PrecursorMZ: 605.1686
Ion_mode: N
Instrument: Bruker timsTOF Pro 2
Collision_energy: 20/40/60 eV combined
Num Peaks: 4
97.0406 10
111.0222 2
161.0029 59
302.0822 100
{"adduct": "[2M-H]-", "formula": "C11H17N3O5S", "fragments": "161.0029 C4H5N2O3S-; 97.0406 C4H5N2O-", "groups": "carboxylic acid, sulfonamide, pyrrolidine", "smiles": "o1nc(N)c(S(=O)(=O)N2C(C(=O)O)CCC2(C)C)c1C", "name": "1-[(3-amino-5-methyl-1,2-oxazol-4-yl)sulfonyl]-5,5-dimethylpyrrolidine-2-carboxylic acid"}
